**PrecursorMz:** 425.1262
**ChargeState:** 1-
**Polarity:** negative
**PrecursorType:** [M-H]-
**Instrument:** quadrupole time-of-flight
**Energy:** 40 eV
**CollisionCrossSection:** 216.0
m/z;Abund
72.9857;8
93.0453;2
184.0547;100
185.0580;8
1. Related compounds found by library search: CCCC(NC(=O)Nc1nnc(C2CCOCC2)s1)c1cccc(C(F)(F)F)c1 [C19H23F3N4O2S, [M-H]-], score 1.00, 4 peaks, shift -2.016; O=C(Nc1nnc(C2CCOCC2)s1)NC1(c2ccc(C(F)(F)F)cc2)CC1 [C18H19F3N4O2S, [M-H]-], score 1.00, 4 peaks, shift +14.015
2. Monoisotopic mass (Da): 426.1337
3. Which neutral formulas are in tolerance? C18H23ClF4N2O3 (+0.3 ppm), C19H21F3N4O2S (-0.6 ppm), C21H22N4O4S (-6.3 ppm), C22H25F3OS2 (+8.4 ppm); 231 CHNOPSFCl formulas within 10 ppm
4. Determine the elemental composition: C19H21F3N4O2S
5. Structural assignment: O=C(Nc1nnc(C2CCOCC2)s1)NC1(c2cccc(C(F)(F)F)c2)CCC1
